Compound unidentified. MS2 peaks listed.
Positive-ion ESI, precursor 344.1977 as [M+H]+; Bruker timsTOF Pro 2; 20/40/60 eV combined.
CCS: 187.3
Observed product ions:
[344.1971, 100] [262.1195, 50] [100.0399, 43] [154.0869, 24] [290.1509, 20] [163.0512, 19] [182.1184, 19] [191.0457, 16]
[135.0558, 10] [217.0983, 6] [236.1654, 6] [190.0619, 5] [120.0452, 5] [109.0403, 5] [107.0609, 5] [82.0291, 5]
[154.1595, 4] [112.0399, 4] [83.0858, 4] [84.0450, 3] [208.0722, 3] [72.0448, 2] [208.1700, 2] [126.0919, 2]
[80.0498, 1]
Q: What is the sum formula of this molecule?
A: C19H25N3O3
Q: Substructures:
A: amide, furan
Q: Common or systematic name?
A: N-cyclohexyl-N-(cyclopropylmethyl)-3-[3-(furan-3-yl)-1,2,4-oxadiazol-5-yl]propanamide
Q: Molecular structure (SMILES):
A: O=C(CCc1nc(-c2ccoc2)no1)N(CC1CC1)C1CCCCC1
